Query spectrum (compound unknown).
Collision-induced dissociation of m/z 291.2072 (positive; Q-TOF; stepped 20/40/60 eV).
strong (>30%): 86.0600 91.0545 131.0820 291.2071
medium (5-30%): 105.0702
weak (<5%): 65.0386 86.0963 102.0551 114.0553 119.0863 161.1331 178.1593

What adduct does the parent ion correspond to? [M+H]+. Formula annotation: C17H26N2O2. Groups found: amide; secondary amine; benzene ring; morpholine. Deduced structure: CCCC(CCc1ccccc1)NC(=O)C1CNCCO1.
